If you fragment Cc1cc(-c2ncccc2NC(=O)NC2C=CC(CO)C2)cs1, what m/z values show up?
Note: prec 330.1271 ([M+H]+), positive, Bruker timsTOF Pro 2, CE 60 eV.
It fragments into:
217.043 50 C11H9N2OS+
202.019 23 C10H6N2OS+
199.033 100 C11H7N2S+
198.026 20 C11H6N2S+
191.064 58 C10H11N2S+
184.063 31 C11H8N2O+
174.032 23
173.028 34 C10H7NS+
172.022 25 C10H6NS+
158.083 21
157.076 36
156.068 34
155.061 40
146.084 24
145.076 20
132.068 24
131.066 20
93.045 43 C5H5N2+
79.054 38 C6H7+
77.039 56 C6H5+
Collision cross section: 181.4
